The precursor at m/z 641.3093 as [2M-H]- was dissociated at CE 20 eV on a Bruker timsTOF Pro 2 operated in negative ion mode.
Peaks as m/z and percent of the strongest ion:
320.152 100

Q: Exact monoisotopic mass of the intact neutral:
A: 321.1576
Q: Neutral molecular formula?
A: C17H23NO5
Q: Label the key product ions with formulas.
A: 320.152 C17H22NO5-
